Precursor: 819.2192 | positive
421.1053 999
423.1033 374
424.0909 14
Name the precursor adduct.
[2M+Na]+
Q: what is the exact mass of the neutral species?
398.1146
Formula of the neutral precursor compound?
C20H19ClN4O3
Which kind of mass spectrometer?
Bruker timsTOF Pro 2
CE:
40 eV
CCS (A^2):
271.9
